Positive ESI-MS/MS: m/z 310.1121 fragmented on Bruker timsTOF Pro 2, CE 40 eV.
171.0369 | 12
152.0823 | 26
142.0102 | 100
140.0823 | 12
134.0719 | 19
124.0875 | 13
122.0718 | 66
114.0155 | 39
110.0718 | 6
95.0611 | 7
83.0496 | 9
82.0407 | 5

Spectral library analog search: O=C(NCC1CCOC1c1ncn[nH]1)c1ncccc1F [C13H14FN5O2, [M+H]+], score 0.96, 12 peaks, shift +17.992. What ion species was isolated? [M+H]+. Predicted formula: C13H13F2N5O2. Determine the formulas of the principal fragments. 142.0102 C6H2F2NO+; 122.0718 C6H8N3+; 114.0155 C5H2F2N+. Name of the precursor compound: 3,5-difluoro-N-{[(2S,3S)-2-(1H-1,2,4-triazol-5-yl)oxolan-3-yl]methyl}pyridine-2-carboxamide. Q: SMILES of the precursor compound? O=C(NCC1CCOC1c1ncn[nH]1)c1ncc(F)cc1F.
